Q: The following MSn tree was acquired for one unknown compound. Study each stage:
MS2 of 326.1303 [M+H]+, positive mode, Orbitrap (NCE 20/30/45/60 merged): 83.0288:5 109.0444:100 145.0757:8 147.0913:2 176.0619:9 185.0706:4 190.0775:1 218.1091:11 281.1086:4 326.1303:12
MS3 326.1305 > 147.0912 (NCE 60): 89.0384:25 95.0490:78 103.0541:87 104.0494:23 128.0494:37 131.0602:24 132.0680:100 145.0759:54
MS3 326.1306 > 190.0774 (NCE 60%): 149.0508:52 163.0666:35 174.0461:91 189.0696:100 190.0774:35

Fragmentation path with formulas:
C18H17FN3O2+ -(C9H6FNO2)-> C9H11N2+
What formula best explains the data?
C18H16FN3O2
Annotation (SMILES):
Cc1cc2cc(NC(=O)C(=O)NCc3ccc(F)cc3)ccc2[nH]1
